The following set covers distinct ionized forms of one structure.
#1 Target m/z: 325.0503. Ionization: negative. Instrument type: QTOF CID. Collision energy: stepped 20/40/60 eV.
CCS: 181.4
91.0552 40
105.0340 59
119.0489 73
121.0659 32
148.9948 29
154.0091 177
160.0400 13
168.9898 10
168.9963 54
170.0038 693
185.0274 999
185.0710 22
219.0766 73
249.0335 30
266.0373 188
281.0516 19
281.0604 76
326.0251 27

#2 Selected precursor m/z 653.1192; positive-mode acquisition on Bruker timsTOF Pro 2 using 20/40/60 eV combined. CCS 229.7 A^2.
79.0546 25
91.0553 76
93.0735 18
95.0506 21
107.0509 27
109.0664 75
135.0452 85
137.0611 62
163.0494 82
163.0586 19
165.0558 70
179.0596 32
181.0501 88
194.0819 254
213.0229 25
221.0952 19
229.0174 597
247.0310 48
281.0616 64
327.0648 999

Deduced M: 326.0576 from 325.0503 as [M-H]-, 326.0560 from 653.1192 as [2M+H]+.
Question: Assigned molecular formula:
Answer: C13H14N2O6S
Question: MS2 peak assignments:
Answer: from the [2M+H]+ precursor, 327.0648 C13H15N2O6S+, 165.0558 C9H9O3+, 135.0452 C8H7O2+, 109.0664 C7H9O+, 91.0553 C7H7+
Question: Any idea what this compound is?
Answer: 2-{4-methoxy-3-[(5-methyl-1,2-oxazol-4-yl)sulfamoyl]phenyl}acetic acid
Question: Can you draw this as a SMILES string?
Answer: COc1ccc(CC(=O)O)cc1S(=O)(=O)Nc1cnoc1C
